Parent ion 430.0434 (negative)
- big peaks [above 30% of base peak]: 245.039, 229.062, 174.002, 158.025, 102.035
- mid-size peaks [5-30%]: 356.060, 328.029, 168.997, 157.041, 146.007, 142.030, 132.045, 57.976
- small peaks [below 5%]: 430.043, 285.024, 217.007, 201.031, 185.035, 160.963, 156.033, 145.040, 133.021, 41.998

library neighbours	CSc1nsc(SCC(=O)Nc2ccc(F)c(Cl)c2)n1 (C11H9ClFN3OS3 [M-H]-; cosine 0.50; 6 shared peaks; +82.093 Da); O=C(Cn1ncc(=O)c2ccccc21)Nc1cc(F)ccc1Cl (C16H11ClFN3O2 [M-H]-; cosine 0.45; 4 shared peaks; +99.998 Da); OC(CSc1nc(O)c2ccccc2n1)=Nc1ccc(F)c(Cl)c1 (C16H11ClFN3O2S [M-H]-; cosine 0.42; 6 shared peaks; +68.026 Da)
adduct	[M-H]-
candidate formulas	C20H15ClFN3O3S (0.0 ppm), C17H10FN5O8 (-1.5 ppm), C11H14F5NO11 (+4.6 ppm); 151 CHNOPSFCl formulas within 5 ppm
formula	C20H15ClFN3O3S
fragments	157.041 C9H5N2O-; 132.045 C8H6NO-; 57.976 CNS-
smiles	CCn1c(SCC(=O)Nc2ccc(F)c(Cl)c2)nc2c(oc3ccccc32)c1=O
instrument	Orbitrap ID-X, MSn scans merged into one pseudo-MS2
collision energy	NCE 20/30/40/60 merged
